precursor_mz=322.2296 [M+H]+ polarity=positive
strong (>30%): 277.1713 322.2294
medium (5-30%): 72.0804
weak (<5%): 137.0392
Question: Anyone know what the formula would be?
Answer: C18H28FN3O
Question: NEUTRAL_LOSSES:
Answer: C2H7N (dimethylamine or ethylamine) to 277.1713
Question: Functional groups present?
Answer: amide, tertiary amine, benzene ring, piperidine, aryl fluoride
Question: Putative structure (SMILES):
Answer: Cc1cc(F)ccc1C(=O)NCC1CCN(CCN(C)C)CC1
Question: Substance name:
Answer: N-({1-[2-(dimethylamino)ethyl]piperidin-4-yl}methyl)-4-fluoro-2-methylbenzamide
Question: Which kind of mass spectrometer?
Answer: Bruker timsTOF Pro 2
Question: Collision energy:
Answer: 20 eV
Question: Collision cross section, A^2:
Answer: 177.4
